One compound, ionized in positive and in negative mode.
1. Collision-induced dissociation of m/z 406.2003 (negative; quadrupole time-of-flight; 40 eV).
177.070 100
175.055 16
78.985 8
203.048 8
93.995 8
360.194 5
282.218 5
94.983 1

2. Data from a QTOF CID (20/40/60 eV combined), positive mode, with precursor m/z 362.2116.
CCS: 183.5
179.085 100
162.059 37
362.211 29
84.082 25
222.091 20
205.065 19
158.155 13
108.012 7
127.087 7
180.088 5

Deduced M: 361.2021 from 406.2003 as [M+HCOO]-, 361.2043 from 362.2116 as [M+H]+.
1. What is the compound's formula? C16H31N3O4S
2. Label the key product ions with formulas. from the [M+H]+ precursor, 162.059 C6H12NO2S+, 158.155 C9H20NO+, 127.087 C6H11N2O+, 108.012 C2H6NO2S+, 84.082 C5H10N+
3. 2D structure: C(=O)(NCC1CCN(S(C)(=O)=O)C1)NC1CCOC(CC(C)C)C1
